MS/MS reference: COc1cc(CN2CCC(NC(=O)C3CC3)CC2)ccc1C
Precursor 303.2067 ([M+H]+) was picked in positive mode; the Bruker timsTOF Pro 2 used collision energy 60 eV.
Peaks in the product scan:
big peaks [30-100%]: [77.039 79.054 91.055 92.062 103.055 105.070 120.058 135.081]
Collision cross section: 174.9
